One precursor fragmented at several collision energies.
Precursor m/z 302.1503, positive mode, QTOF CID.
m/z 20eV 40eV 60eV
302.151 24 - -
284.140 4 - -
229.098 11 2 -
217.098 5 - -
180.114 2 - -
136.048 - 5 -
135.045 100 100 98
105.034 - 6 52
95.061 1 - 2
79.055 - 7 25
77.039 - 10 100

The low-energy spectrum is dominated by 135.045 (C8H7O2+), the high-energy spectrum by 77.039 (C6H5+).
Adduct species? [M+H]+
Label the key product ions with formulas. 229.098 C13H13N2O2+; 135.045 C8H7O2+; 105.034 C7H5O+; 79.055 C6H7+; 77.039 C6H5+
From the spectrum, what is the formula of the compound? C16H19N3O3
Which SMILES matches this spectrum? Cn1nccc1C1OCCC1NCc1cccc2c1OCO2
